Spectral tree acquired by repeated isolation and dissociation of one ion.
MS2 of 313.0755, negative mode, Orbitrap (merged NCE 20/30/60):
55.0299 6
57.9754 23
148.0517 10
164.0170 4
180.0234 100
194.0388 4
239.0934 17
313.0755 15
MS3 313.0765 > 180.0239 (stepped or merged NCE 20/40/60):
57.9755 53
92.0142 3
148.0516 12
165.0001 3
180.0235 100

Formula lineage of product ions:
C15H13N4O2S- -(C8H7NO)-> C7H6N3OS-
{"adduct": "[M-H]-", "formula": "C15H14N4O2S", "smiles": "c1coc(-c2nnc(SCC(=O)Nc3ccccc3)n2C)c1"}
